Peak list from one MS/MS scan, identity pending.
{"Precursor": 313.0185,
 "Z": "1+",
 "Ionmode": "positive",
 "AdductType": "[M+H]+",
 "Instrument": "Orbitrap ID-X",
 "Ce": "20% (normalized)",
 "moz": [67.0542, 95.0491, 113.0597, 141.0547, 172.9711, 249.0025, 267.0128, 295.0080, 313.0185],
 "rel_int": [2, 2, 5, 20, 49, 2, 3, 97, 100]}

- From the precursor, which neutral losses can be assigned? H2O (water) to 295.0080, CH2O2 (formic acid (or H2O + CO)) to 267.0128
- Based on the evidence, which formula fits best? C12H13BrN2O3
- Structure, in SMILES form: O=C(O)C1CCC(C(=O)Nc2ccc(Br)cn2)C1
